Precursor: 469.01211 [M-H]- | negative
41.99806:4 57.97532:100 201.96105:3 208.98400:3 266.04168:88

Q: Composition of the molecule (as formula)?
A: C16H19BrN6O2S2
Q: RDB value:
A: 10
Q: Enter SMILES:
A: CCN1CCc2c(sc(NC(=S)NC(=O)c3c(Br)cnn3C)c2C(N)=O)C1
Q: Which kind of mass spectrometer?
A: Orbitrap ID-X, MSn scans merged into one pseudo-MS2
Q: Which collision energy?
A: merged NCE 15/20/40/60
